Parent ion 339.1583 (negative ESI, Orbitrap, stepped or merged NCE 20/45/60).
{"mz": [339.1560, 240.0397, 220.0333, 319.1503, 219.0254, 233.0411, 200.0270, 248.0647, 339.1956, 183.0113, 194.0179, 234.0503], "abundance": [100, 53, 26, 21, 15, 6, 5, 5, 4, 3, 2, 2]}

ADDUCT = [M-H]-
NEUTRAL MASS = 340.1650
CANDIDATE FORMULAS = C19H23F3O2 (+1.7 ppm), C15H25N4O3P (-2.5 ppm), C16H25ClN4O2 (-3.0 ppm); 24 CHNOPSFCl formulas within 5 ppm
FORMULA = C19H23F3O2
SMILES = CCCCCCCCC=C1C=C(C(F)(F)F)c2cc(O)c(O)cc21
NAME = (E/Z)-E64FC26
